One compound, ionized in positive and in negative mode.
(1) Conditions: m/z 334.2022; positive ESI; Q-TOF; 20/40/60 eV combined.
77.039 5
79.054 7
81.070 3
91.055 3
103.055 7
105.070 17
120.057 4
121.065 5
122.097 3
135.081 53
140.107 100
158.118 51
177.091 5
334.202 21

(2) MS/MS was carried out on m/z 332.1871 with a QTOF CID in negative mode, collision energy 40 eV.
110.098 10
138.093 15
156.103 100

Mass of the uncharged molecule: 333.1949 from 334.2022 as [M+H]+; 333.1944 from 332.1871 as [M-H]-.
1. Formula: C19H27NO4
2. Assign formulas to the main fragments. from the [M-H]- precursor, 156.103 C8H14NO2-; 138.093 C8H12NO-; 110.098 C7H12N-
3. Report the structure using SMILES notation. COc1cccc(C(C)CC(=O)N2CCCCC2CCC(=O)O)c1
